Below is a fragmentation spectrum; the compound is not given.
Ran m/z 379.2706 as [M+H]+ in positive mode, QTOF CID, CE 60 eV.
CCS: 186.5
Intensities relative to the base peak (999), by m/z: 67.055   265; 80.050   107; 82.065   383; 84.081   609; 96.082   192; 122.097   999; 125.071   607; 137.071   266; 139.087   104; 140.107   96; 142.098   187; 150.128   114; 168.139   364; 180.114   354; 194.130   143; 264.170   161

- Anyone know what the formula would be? C20H34N4O3
- In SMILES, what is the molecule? CC(C)C(=O)N1CCC2C(C1)NC(=O)N2C1CCN(CC2(O)CCC2)CC1
